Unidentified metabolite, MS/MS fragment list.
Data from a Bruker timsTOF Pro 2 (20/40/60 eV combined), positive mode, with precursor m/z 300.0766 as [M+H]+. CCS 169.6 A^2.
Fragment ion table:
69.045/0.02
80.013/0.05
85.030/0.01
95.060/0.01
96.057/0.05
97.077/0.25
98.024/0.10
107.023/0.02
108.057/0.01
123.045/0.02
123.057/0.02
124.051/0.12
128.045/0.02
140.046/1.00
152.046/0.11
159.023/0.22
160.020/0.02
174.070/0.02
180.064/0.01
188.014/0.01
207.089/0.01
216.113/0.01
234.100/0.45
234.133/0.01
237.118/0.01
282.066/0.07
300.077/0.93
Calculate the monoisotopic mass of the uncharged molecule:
299.0688
Which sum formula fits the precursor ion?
C10H14N5O4S+
Write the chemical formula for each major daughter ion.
159.023 C5H7N2O2S+; 140.046 C5H6N3O2+; 97.077 C5H9N2+
What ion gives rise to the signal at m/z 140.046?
C5H6N3O2+
Neutral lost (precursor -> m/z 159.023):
C5H7N3O2
Formula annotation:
C10H13N5O4S
Calculate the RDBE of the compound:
7
Substructures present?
carboxylic acid; sulfonamide; pyrazole
Compound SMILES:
CCn1cc(S(=O)(=O)Nc2cc(C(=O)O)n(C)n2)cn1
Name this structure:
3-(1-ethyl-1H-pyrazole-4-sulfonamido)-1-methyl-1H-pyrazole-5-carboxylic acid
